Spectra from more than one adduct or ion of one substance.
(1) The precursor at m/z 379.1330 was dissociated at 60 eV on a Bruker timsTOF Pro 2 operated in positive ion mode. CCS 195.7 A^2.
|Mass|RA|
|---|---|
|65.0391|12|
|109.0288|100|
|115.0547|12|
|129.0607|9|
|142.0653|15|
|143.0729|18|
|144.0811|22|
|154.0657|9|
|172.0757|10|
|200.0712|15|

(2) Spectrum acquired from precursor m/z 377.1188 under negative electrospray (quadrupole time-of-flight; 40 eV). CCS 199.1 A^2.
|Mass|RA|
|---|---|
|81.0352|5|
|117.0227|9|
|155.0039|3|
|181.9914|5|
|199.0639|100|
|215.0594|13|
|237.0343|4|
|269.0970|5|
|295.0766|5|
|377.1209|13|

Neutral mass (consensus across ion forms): 378.1257 from 379.1330 as [M+H]+, 378.1261 from 377.1188 as [M-H]-
{"formula": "C18H22N2O5S", "fragments": "from the [M+H]+ precursor, 200.0712 C12H10NO2+, 144.0811 C10H10N+, 143.0729 C10H9N+, 142.0653 C10H8N+, 109.0288 C6H5O2+", "smiles": "c1(C(=O)Nc2ccc(S(=O)(=O)N3CC(C)OC(C)C3)cc2)ccc(C)o1"}
